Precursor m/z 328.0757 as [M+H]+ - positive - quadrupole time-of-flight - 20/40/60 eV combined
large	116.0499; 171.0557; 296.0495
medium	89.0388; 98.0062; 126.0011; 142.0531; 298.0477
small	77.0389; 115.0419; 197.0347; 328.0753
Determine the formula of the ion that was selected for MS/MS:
C16H14N3O3S+
What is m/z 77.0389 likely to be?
C6H5+
What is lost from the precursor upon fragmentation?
CH4O (methanol) to 296.0495
Peaks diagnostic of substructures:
77.0389 = phenyl
Formula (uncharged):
C16H13N3O3S
Identify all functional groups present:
ester; amide; methoxy; benzene ring; thiophene; pyrazole
Deduced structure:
COC(=O)c1cc(C(=O)Nc2ccsc2)n(-c2ccccc2)n1
